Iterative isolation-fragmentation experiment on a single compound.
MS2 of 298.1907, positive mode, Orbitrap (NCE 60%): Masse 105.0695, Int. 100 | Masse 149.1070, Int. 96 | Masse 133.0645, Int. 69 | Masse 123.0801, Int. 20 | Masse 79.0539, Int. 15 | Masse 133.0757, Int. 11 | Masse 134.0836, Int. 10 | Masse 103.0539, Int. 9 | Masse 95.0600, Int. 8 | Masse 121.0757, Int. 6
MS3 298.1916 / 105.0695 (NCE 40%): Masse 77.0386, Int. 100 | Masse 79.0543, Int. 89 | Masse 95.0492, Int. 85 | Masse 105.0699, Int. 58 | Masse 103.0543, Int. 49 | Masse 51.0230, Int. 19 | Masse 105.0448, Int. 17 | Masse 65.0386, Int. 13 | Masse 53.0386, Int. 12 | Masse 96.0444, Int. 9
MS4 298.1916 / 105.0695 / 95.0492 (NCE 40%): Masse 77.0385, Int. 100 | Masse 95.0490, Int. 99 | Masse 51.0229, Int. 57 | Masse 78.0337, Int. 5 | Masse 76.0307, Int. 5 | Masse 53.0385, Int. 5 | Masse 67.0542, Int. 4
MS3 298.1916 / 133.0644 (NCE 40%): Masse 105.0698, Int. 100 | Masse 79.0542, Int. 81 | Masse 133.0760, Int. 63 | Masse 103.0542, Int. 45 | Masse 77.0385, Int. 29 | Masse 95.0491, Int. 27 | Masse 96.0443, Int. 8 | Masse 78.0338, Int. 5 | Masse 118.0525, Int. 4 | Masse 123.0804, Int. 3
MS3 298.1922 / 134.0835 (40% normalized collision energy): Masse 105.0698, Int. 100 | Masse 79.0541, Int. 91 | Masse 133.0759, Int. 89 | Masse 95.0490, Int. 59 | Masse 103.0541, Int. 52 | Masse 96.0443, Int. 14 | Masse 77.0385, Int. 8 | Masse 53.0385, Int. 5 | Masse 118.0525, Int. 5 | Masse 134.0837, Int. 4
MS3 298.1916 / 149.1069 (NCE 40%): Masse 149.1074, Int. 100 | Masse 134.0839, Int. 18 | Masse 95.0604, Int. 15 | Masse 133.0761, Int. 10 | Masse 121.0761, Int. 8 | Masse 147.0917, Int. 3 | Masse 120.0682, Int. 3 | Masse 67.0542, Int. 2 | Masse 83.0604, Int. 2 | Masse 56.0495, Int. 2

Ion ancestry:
C18H24N3O+, minus C10H15N3O gives C8H9+
C18H24N3O+, minus C9H15N3 gives C9H9O+
C18H24N3O+, minus C10H14NO gives C8H10N2+
C18H24N3O+, minus C9H11NO gives C9H13N2+
- which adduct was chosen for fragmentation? [M+H]+
- MolecularFormula: C18H23N3O
- Annotated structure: Cc1ccc(C)c(C(=O)NCC2CCCn3cc(C)nc32)c1
